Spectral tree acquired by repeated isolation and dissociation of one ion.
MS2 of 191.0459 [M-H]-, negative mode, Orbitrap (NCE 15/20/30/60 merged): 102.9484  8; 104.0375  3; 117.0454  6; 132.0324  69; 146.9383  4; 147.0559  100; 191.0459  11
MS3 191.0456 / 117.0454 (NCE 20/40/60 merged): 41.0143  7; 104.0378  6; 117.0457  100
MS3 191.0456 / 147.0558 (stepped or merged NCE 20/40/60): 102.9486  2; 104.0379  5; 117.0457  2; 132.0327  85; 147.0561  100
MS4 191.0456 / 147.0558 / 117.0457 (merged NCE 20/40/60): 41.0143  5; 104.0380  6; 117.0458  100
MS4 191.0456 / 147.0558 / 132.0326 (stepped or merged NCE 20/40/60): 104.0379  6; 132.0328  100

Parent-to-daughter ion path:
C9H7N2O3-, minus C2H2O3 gives C7H5N2-
C9H7N2O3-, minus CO2 gives C8H7N2O-, minus CH2O gives C7H5N2-
C9H7N2O3-, minus CO2 gives C8H7N2O-, minus CH3 gives C7H4N2O-
Give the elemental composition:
C9H8N2O3
SMILES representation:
O=C(O)Cn1c(=O)[nH]c2ccccc21
